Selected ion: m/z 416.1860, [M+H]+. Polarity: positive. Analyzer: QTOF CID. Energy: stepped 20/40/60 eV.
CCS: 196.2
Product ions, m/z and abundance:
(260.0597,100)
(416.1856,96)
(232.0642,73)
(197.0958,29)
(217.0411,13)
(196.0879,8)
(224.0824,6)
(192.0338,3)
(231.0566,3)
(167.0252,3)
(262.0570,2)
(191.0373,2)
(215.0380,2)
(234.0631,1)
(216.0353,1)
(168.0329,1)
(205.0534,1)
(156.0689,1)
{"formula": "C21H26ClN5O2", "name": "2-(1-{2-chloro-5-[(4,6-dimethylpyrimidin-2-yl)amino]benzoyl}piperidin-4-yl)-N-methylacetamide", "smiles": "CNC(=O)CC1CCN(C(=O)c2cc(Nc3nc(C)cc(C)n3)ccc2Cl)CC1"}
